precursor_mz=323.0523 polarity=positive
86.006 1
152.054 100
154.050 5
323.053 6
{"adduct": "[M+H]+", "neutral_mass": "322.0446", "formula": "C14H14N2O3S2", "groups": "carboxylic acid, amide, thiophene, thiazole", "smiles": "O=C(O)c1ccc(C(=O)NC2(c3nccs3)CCCC2)s1", "name": "5-{[1-(1,3-thiazol-2-yl)cyclopentyl]carbamoyl}thiophene-2-carboxylic acid", "instrument": "Bruker timsTOF Pro 2", "collision_energy": "20 eV", "ccs": "172.4"}
